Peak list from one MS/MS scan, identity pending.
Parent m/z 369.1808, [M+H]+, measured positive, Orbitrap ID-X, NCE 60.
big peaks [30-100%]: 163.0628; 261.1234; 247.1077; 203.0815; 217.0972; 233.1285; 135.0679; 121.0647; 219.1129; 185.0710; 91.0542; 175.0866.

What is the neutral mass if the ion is [M+H]+? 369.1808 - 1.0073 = 368.1735 Da.
Searched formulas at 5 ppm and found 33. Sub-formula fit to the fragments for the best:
C21H24N2O4 -0.2 ppm, 100%
C15H25N6O3P +2.6 ppm, 100%
C14H21FN8O3 +4.0 ppm, 100%
Tied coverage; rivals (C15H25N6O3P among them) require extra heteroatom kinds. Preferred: C21H24N2O4, -0.2 ppm, RDBE 11.
Working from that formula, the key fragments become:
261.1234 C14H17N2O3+, loss of C7H8O
247.1077 C13H15N2O3+, loss of C8H10O
233.1285 C13H17N2O2+, loss of C8H8O2
219.1129 C12H15N2O2+, loss of C9H10O2
217.0972 C12H13N2O2+, loss of C9H12O2
203.0815 C11H11N2O2+, loss of C10H14O2
163.0628 C9H9NO2+, loss of C12H16NO2
135.0679 C8H9NO+, loss of C13H16NO3
121.0647 C8H9O+, loss of C13H16N2O3
Fragments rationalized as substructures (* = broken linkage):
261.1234 *CC(=O)Nc1ccc(N2CCCCC2=O)c(OC)c1
247.1077 *C(=O)Nc1ccc(N2CCCCC2=O)c(OC)c1
219.1129 *Nc1ccc(N2CCCCC2=O)c(OC)c1
217.0972 *Nc1ccc(N2CCCCC2=O)c(OC)c1
Structure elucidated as N1(c2ccc(NC(=O)COc3cccc(C)c3)cc2OC)CCCCC1=O; its formula is C21H24N2O4.
